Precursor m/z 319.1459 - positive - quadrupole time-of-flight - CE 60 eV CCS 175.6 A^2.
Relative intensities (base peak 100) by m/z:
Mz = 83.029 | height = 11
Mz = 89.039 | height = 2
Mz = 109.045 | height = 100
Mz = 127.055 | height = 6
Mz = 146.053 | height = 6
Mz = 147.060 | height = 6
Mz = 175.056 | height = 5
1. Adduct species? [M+H]+
2. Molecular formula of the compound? C17H19FN2O3
3. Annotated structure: c1cc(F)ccc1CNC(=O)c1occc1CN1CCOCC1
4. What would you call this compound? N-[(4-fluorophenyl)methyl]-3-[(morpholin-4-yl)methyl]furan-2-carboxamide
